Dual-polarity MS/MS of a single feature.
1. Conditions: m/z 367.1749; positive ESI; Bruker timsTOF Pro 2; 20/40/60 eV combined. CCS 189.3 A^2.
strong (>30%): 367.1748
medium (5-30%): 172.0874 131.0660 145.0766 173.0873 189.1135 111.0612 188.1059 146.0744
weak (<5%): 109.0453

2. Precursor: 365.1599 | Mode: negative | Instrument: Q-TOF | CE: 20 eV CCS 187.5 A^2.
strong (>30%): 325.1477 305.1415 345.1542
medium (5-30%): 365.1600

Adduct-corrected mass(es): 366.1676 from 367.1749 as [M+H]+; 366.1672 from 365.1599 as [M-H]-.
Formula: C18H21F3N4O
Fragments: from the [M+H]+ precursor, 189.1135 C10H13N4+, 188.1059 C12H14NO+, 172.0874 C10H10N3+, 131.0660 C7H9F2+, 109.0453 C7H6F+
Smiles: FC(F)(F)C1CCCCC1C(=O)Nc1cccc(Nc2cnn(C)c2)c1
